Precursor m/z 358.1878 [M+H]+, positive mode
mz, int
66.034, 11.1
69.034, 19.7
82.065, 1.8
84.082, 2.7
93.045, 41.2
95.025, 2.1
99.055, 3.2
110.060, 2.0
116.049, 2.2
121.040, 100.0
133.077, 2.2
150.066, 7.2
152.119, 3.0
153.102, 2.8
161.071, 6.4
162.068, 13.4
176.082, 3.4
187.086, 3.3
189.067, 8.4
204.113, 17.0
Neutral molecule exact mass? 357.1801. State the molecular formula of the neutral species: C18H23N5O3. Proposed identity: N-{4-[3-(2-oxoimidazolidin-1-yl)piperidine-1-carbonyl]pyridin-2-yl}cyclopropanecarboxamide. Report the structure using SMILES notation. C1CNC(=O)N1C1CCCN(C(=O)c2ccnc(NC(=O)C3CC3)c2)C1. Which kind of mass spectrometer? Bruker timsTOF Pro 2. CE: 60 eV. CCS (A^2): 184.1.
